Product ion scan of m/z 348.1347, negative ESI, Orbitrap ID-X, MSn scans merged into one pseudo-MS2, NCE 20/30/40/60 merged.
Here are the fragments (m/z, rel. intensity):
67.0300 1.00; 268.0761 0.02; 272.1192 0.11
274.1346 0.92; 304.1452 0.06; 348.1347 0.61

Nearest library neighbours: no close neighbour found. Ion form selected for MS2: [M-H]-. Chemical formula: C20H19N3O3. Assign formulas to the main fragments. 274.1346 C18H16N3-, 272.1192 C18H14N3-, 67.0300 C3H3N2-. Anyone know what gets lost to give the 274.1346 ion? C2H2O3. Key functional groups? carboxylic acid, benzene ring, pyridine, pyrazole. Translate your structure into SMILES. O=C(O)C1CCOC1c1cncc(-c2cccc(Cn3cccn3)c2)c1.
